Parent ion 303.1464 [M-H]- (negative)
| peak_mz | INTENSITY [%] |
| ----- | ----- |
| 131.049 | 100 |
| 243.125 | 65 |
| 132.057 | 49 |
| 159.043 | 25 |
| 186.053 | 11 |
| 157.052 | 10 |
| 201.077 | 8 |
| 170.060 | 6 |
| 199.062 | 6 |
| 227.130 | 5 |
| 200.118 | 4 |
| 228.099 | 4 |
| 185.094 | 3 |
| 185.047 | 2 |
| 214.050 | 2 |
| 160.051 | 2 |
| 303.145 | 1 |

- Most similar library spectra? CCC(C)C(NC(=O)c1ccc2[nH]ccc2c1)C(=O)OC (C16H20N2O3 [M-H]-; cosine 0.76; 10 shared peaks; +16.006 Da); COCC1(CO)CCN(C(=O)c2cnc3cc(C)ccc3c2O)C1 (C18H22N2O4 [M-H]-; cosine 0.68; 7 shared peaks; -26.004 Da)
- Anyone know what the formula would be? C15H20N4O3
- Assign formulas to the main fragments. 243.125 C13H15N4O-, 227.130 C13H15N4-, 201.077 C10H9N4O-, 199.062 C10H7N4O-, 157.052 C8H5N4-, 132.057 C7H6N3-
- 2D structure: COC(=O)C(CC(C)C)NC(=O)c1cnc2n[nH]c(C)c2c1
- Instrument: Bruker timsTOF Pro 2
- Collision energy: 40 eV
- Collision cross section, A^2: 184.3
